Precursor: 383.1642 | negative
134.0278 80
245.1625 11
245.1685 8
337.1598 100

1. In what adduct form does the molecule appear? [M+HCOO]-
2. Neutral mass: 338.1664
3. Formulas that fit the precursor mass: C17H26N2O3S (-1.2 ppm), C15H25F3N2OS (+6.0 ppm), C20H22N2O3 (+8.7 ppm); 45 CHNOPSFCl formulas within 10 ppm
4. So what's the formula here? C17H26N2O3S
5. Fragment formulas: 337.1598 C17H25N2O3S-; 134.0278 C4H8NO2S-
6. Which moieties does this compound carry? sulfone, urea, benzene ring
7. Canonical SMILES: CC(NC(=O)N1CCS(=O)(=O)CC1)c1ccc(C(C)(C)C)cc1
8. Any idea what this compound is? N-[1-(4-tert-butylphenyl)ethyl]-1,1-dioxo-1lambda6-thiomorpholine-4-carboxamide
9. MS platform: Bruker timsTOF Pro 2
10. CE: 20 eV
11. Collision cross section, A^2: 197.4
